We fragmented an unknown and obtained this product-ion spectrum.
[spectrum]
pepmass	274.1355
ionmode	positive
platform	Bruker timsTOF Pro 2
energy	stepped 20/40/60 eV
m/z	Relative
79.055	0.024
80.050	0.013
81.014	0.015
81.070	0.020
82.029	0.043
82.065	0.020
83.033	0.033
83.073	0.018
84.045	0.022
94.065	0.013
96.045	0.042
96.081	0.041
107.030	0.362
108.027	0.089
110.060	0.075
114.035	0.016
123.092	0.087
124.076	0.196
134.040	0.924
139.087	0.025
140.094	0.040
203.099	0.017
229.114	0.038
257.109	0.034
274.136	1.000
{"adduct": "[M+H]+", "formula": "C15H16FN3O", "smiles": "N#Cc1ccc(CN2CCCC3C(=O)NCC32)cc1F"}
